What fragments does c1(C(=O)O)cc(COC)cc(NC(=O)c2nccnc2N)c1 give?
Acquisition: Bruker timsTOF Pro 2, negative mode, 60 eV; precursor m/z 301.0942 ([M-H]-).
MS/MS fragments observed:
strong (>30%): 94.041 [C4H4N3-] 119.036 [C5H3N4-] 181.068
medium (5-30%): 92.024 [C4H2N3-] 119.048 197.063 67.030 183.081
weak (<5%): 104.052 [C7H6N-] 210.070 211.073 92.029 [C6H4O-]
Ion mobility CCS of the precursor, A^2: 182.6
